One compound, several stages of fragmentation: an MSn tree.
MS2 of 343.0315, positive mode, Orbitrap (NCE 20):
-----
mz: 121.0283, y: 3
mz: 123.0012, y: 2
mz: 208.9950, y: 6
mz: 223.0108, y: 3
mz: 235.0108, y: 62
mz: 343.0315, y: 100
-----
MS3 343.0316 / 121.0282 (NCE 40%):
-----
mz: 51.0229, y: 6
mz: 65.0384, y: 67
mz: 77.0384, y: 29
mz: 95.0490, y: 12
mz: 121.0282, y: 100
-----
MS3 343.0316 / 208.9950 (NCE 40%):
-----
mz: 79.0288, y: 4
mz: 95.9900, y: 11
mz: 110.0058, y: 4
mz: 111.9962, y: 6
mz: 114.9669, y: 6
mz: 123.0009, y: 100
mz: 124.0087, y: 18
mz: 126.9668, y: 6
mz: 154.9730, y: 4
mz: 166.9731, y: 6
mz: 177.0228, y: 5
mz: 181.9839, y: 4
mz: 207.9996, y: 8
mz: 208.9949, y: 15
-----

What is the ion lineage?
C15H11N4O2S2+, minus C8H6N4S2 gives C7H5O2+
C15H11N4O2S2+, minus C8H6O2 gives C7H5N4S2+
1. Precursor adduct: [M+H]+
2. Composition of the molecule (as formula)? C15H10N4O2S2
3. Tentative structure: c1csc(-c2nn3c(C4COc5ccccc5O4)nnc3s2)c1
